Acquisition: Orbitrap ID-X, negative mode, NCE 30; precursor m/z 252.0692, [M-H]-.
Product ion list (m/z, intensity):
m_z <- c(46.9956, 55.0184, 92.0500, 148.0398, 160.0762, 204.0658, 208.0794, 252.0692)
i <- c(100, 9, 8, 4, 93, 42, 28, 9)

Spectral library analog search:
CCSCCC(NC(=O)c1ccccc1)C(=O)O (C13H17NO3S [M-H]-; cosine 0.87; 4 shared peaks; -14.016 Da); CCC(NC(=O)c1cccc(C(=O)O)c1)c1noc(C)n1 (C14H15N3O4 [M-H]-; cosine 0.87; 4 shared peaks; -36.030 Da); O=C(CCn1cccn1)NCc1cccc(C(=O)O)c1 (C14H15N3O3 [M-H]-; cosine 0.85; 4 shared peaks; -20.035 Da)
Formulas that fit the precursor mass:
C6H16N5O2PS (+1.0 ppm), C12H15NO3S (-3.1 ppm), C10H9F2N5O (-4.1 ppm); 7 CHNOPSFCl formulas within 5 ppm
What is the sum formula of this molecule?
C12H15NO3S
Identify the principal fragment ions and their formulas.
208.0794 C11H14NOS-, 204.0658 C11H10NO3-, 160.0762 C10H10NO-, 148.0398 C8H6NO2-, 92.0500 C6H6N-, 55.0184 C3H3O-, 46.9956 CH3S-
Neutral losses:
CO2 (carbon dioxide) to 208.0794, CH4S (methanethiol) to 204.0658
Identify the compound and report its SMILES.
CSCC(C)C(=O)Nc1ccc(C(=O)O)cc1
